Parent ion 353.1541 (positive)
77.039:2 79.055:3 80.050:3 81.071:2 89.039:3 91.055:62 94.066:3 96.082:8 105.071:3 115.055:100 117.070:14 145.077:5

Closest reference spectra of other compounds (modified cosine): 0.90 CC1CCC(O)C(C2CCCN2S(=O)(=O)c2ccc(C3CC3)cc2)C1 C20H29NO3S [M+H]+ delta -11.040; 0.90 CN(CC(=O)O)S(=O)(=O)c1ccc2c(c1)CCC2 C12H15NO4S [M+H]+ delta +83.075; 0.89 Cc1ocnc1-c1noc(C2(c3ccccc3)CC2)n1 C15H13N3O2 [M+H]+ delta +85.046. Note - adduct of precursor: [M+H]+. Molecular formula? C17H24N2O4S. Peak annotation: 117.070 C9H9+, 115.055 C9H7+, 91.055 C7H7+. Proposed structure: CNC(=O)CC1(O)CCCN(S(=O)(=O)c2ccc(C3CC3)cc2)C1. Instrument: Bruker timsTOF Pro 2. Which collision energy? 60 eV. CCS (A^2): 182.6.
